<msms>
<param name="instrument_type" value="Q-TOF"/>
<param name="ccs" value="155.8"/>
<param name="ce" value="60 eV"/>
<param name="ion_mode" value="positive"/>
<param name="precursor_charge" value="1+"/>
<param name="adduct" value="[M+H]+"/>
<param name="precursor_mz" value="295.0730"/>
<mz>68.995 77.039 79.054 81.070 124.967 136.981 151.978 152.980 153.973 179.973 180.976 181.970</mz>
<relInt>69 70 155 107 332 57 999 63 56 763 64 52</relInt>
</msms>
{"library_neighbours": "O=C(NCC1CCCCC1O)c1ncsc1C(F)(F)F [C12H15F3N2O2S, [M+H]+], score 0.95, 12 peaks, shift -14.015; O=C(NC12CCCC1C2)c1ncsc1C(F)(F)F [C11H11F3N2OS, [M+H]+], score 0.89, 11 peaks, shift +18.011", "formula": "C11H13F3N2O2S", "fragments": "179.973 C5HF3NOS+; 151.978 C4HF3NS+; 81.070 C6H9+; 79.054 C6H7+; 68.995 CF3+", "smiles": "O=C(NCC1CCCCO1)c1ncsc1C(F)(F)F"}
